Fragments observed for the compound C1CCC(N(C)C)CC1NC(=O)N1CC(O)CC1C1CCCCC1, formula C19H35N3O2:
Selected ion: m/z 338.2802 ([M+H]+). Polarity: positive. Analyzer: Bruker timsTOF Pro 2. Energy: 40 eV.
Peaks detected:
+++ [above 30% of base peak]:
169.1338 [C9H17N2O+] / 135.1171 [C10H15+]
++ [5-30%]:
93.0703 [C7H9+] / 126.1282 [C8H16N+] / 293.2226 [C17H29N2O2+] / 81.0704 [C6H9+] / 107.0860 [C8H11+]
CCS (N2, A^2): 185.9
